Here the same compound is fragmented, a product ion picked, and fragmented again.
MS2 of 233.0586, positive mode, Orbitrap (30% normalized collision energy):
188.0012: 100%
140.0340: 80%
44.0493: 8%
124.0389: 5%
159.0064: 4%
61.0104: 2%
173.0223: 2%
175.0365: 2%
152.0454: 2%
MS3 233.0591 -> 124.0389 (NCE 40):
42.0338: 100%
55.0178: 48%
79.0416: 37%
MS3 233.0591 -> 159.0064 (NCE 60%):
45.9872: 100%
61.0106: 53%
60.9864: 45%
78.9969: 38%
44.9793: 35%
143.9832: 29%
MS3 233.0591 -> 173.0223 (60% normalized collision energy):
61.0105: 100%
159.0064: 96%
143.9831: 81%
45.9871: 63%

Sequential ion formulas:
C8H13N2O4S+ -(C2H7NO2S)-> C6H6NO2+
ADDUCT: [M+H]+
FORMULA: C8H12N2O4S
SMILES: CN(C)S(=O)(=O)c1cc(C(=O)O)n(C)c1
